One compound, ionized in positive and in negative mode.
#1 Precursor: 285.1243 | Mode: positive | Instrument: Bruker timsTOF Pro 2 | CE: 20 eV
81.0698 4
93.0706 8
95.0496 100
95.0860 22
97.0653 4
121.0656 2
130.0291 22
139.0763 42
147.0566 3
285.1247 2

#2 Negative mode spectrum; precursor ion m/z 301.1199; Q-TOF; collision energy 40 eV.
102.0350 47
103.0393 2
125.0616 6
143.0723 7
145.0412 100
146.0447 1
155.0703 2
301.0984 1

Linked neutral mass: 302.1276 from 285.1243 as [M+H-H2O]+, 302.1272 from 301.1199 as [M-H]-
Candidate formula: C16H18N2O4. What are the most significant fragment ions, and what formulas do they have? from the [M+H-H2O]+ precursor, 139.0763 C8H11O2+; 130.0291 C8H4NO+; 95.0860 C7H11+; 95.0496 C6H7O+; 93.0706 C7H9+. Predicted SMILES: N#Cc1ccc(C(=O)NCC(C(=O)O)C2CCOCC2)cc1.
